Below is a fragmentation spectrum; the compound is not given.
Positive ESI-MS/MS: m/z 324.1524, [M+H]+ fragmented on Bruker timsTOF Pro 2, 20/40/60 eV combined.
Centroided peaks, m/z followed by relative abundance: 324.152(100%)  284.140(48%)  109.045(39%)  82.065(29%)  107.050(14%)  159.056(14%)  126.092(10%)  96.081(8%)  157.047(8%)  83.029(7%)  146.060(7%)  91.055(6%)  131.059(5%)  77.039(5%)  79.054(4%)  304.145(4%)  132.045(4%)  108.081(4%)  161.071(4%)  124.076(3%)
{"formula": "C16H19F2N3O2", "smiles": "CC1CNCC1Cc1nc(Cc2ccccc2OC(F)F)no1"}
